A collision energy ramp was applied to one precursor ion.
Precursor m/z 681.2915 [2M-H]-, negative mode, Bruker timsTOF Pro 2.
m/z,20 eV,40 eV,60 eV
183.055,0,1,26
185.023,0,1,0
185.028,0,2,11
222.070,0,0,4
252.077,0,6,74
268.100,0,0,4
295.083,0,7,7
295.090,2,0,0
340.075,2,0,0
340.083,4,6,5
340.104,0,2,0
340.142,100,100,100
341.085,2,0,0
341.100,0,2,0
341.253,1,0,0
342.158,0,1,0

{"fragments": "340.142 C17H18N5O3-; 252.077 C14H10N3O2-; 183.055 C11H7N2O-", "formula": "C17H19N5O3", "smiles": "CN(C)C(=O)NCCNC(=O)c1c[nH]nc1-c1cc2ccccc2o1", "name": "3-(1-benzofuran-2-yl)-N-{2-[(dimethylcarbamoyl)amino]ethyl}-1H-pyrazole-4-carboxamide"}
